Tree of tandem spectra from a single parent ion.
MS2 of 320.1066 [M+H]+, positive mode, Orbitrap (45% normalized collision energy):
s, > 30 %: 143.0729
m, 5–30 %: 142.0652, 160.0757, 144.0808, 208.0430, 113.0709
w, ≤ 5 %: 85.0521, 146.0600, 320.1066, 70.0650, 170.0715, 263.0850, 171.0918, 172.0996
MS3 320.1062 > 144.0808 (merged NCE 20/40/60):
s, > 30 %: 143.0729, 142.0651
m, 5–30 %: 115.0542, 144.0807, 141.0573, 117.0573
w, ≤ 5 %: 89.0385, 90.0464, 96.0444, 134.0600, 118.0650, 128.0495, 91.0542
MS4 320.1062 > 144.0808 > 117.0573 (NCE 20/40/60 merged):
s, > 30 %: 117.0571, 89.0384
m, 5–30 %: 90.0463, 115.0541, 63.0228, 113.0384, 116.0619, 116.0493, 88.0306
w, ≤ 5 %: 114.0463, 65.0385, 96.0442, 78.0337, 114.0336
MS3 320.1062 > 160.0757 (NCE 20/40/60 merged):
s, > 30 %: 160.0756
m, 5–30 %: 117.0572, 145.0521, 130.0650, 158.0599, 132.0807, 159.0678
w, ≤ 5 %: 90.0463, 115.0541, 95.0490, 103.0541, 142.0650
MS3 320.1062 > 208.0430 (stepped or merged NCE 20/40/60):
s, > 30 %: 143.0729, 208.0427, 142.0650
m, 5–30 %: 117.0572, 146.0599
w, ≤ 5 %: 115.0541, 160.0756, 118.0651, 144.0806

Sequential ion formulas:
C15H18N3O3S+ -(C5H8N2O3S)-> C10H10N+ -(C2H3)-> C8H7N+
C15H18N3O3S+ -(C5H8N2O)-> C10H10NO2S+
1. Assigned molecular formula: C15H17N3O3S
2. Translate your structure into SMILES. Cc1ccc(S(=O)(=O)N(C)C2CCNC2=O)c2cccnc12
